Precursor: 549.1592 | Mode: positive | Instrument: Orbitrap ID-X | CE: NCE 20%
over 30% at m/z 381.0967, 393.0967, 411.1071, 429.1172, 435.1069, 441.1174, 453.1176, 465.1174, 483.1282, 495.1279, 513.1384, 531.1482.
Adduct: [M+H]+
Candidate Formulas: C20H26F6N4O5S (-1.6 ppm), C26H28O13 (-1.9 ppm), C19H34ClN2O12P (-3.4 ppm), C38H25ClO2 (-4.3 ppm); 339 CHNOPSFCl formulas within 5 ppm
Formula: C26H28O13
Neutral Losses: H2O (water) to 531.1482, H4O2 (two waters) to 513.1384
Class: Phenylpropanoids and polyketides > Flavonoids > Flavonoid glycosides
Np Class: Shikimates and Phenylpropanoids / Flavonoids / Flavones
Name: Chrysin 6-C-glucoside 8-C-arabinoside
Smiles: O=c1cc(-c2ccccc2)oc2c(C3OCC(O)C(O)C3O)c(O)c(C3OC(CO)C(O)C(O)C3O)c(O)c12
Reported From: Scutellaria baicalensis
